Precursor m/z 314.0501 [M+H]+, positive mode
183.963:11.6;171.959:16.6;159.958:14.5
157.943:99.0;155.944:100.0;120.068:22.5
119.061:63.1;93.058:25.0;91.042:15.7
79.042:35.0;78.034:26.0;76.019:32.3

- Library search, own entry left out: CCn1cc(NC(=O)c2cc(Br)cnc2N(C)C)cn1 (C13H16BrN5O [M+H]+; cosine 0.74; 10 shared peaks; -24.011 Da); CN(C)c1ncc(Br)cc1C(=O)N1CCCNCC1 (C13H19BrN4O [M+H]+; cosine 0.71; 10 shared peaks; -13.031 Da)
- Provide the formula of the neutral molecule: C12H16BrN3O2
- Top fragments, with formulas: 155.944 C5H3BrN+; 119.061 C7H7N2+; 79.042 C5H5N+
- Assigned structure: CN(C)c1ncc(Br)cc1C(=O)N1CCOCC1
- Instrument: Bruker timsTOF Pro 2
- Collision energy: 60 eV
- CCS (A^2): 162.5
